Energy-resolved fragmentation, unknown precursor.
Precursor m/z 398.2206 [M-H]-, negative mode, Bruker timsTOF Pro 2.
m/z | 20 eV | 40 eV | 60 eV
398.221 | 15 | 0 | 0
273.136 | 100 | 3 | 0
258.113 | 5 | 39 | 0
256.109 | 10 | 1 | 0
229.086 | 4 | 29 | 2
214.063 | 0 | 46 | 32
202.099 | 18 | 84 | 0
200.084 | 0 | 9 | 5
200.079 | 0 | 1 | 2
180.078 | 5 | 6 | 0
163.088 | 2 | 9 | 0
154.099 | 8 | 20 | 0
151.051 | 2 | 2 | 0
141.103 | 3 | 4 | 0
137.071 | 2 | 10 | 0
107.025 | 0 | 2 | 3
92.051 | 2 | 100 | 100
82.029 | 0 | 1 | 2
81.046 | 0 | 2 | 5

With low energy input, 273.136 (C14H17N4O2-) is the prominent product ion; with high energy input, 92.051 (C6H6N-) is.
1. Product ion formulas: 273.136 C14H17N4O2-, 214.063 C11H8N3O2-, 202.099 C11H12N3O-, 154.099 C7H12N3O-, 92.051 C6H6N-
2. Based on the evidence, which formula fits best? C21H29N5O3
3. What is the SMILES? Cc1c(NC(=O)CCNC(=O)NC2CCCCC2)c(=O)n(-c2ccccc2)n1C
